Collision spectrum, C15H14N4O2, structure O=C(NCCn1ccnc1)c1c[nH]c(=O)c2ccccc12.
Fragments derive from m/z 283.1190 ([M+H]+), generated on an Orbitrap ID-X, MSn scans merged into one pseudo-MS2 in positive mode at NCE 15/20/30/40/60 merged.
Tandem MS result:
89.038 ... 31; 116.049 ... 5 "C8H6N+"; 117.033 ... 8; 144.044 ... 20 "C9H6NO+"; 162.055 ... 6; 172.039 ... 63 "C10H6NO2+"
215.081 ... 100 "C12H11N2O2+"; 283.119 ... 10 "C15H15N4O2+"
